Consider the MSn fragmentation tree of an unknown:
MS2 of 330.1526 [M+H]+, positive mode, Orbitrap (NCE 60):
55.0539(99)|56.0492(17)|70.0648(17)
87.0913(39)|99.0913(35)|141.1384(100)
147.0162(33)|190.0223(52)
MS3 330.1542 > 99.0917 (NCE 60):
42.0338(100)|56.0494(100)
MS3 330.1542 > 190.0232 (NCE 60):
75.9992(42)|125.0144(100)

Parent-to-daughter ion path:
C14H19F3N5O+ -(C9H8F3N3O)-> C5H11N2+
C14H19F3N5O+ -(C8H16N2)-> C6H3F3N3O+
Q: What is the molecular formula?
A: C14H18F3N5O
Q: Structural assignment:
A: O=C(Nc1cc(C(F)(F)F)ncn1)N1CCN(C2CCC2)CC1
Q: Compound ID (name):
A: 4-cyclobutyl-N-[6-(trifluoromethyl)pyrimidin-4-yl]piperazine-1-carboxamide
